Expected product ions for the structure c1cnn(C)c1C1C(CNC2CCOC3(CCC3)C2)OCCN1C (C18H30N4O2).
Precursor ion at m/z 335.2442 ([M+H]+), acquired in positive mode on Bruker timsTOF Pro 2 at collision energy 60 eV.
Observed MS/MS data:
strong (>30%): 125.071
medium (5-30%): 67.054 77.038 79.054 81.070 86.060 95.061 95.085 96.068 98.060 108.082 110.097 180.114
weak (<5%): 80.050 82.065 84.044 91.055 93.069 100.076 107.061
